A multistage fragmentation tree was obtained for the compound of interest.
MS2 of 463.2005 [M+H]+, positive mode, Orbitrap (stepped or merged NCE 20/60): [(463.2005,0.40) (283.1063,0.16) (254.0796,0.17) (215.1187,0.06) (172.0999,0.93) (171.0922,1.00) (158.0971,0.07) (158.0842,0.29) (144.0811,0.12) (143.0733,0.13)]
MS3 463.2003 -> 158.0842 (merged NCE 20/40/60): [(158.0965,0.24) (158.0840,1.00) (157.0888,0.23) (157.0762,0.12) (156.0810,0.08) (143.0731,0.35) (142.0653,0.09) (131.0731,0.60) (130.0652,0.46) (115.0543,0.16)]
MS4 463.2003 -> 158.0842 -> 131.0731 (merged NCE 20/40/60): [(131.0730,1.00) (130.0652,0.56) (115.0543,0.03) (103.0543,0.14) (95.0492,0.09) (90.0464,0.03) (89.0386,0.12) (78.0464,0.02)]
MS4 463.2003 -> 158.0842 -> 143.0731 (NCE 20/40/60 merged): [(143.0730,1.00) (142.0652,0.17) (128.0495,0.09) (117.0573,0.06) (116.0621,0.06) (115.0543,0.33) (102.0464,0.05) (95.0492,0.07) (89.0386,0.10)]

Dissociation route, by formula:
C25H27F4N2O2+ -(C15H17F4O2)-> C10H10N2+ -(CHN)-> C9H9N+
C25H27F4N2O2+ -(C15H17F4O2)-> C10H10N2+ -(HN)-> C10H9N+
1. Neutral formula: C25H26F4N2O2
2. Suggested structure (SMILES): Cc1ccc2c(NCC(O)(CC(C)(C)c3cc(F)cc4c3OCC4)C(F)(F)F)cccc2n1
3. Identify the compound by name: Mapracorat
